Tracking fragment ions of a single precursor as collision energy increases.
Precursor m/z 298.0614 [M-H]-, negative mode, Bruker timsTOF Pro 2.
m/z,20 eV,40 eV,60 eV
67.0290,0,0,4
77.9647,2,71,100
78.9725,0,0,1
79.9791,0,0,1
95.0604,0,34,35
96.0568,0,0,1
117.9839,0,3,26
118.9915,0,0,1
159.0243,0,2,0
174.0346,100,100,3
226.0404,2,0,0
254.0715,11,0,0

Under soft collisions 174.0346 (C5H8N3O2S-) leads; under hard collisions 77.9647 (NO2S-) leads.
Peak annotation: 254.0715 C9H12N5O2S-, 174.0346 C5H8N3O2S-, 95.0604 C5H7N2-, 77.9647 NO2S-
Formula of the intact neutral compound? C10H13N5O4S
Write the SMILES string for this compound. CCn1cc(S(=O)(=O)Nc2cc(C(=O)O)n(C)n2)cn1
